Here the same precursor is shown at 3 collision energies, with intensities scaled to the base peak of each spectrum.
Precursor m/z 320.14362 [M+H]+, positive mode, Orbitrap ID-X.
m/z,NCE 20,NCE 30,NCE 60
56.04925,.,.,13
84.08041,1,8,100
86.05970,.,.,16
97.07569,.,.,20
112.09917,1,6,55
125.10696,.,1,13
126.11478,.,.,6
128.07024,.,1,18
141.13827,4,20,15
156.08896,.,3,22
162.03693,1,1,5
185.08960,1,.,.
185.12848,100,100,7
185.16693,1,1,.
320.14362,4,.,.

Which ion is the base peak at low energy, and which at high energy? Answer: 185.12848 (C9H17N2O2+) and 84.08041 (C5H10N+), respectively.
FRAGMENTS	185.12848 C9H17N2O2+, 156.08896 C7H12N2O2+, 141.13827 C8H17N2+, 128.07024 C6H10NO2+, 125.10696 C7H13N2+, 112.09917 C6H12N2+, 97.07569 C5H9N2+, 86.05970 C4H8NO+
FORMULA	C16H21N3O2S
SMILES	CC(c1nc2ccccc2s1)N1CCN(CCC(=O)O)CC1
